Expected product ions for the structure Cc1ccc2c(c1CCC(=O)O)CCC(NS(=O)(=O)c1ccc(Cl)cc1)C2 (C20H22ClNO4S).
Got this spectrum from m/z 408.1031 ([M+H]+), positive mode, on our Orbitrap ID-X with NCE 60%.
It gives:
strong (>30%): 157.1010 [C12H13+]
medium (5-30%): 55.0539 [C4H7+] 67.0538 79.0209 81.0698 109.1009 142.0776 [C11H10+] 155.0852 [C12H11+] 181.1016 [C14H13+]
